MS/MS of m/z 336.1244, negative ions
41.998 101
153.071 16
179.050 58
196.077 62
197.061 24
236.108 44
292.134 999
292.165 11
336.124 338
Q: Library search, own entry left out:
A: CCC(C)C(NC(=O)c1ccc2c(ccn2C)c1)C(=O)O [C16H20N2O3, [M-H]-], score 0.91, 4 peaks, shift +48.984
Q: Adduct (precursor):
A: [M-H]-
Q: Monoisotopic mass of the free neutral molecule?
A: 337.1314
Q: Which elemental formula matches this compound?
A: C20H19NO4
Q: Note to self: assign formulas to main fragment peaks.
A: 292.134 C19H18NO2-; 236.108 C16H14NO-; 196.077 C13H10NO-; 179.050 C13H7O-; 41.998 CNO-
Q: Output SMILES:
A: O=C(O)c1ccccc1-c1ccccc1C(=O)NC1CC2CCC1O2
Q: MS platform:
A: Orbitrap ID-X, MSn scans merged into one pseudo-MS2
Q: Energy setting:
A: merged NCE 20/30/40/60
